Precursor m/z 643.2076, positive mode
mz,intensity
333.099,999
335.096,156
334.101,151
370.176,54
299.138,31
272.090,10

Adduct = [2M+Na]+
Formula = C15H19ClN2O3
Instrument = Bruker timsTOF Pro 2
Collision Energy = 60 eV
Ccs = 242.5
